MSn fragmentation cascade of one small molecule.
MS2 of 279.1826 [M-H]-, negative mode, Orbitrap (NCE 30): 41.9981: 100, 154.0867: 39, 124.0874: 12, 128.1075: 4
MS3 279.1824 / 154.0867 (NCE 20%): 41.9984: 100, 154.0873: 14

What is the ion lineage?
C14H23N4O2-, minus C6H11N3 gives C8H12NO2-
formula: C14H24N4O2
smiles: CCc1nn(C)cc1NC(=O)NCC1(O)CCCCC1
name: 3-(3-ethyl-1-methyl-1H-pyrazol-4-yl)-1-[(1-hydroxycyclohexyl)methyl]urea
